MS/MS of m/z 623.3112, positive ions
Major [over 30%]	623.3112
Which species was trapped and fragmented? [M+H]+. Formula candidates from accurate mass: C38H42N2O6 (-0.6 ppm), C25H53Cl2N4O7P (+1.7 ppm), C31H39F5N6O2 (-2.5 ppm), C34H43F5N2OS (+3.7 ppm), C26H48ClFN8O2S2 (+4.0 ppm); 266 CHNOPSFCl formulas within 5 ppm. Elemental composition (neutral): C38H42N2O6. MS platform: Orbitrap ID-X. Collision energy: 20% (normalized).
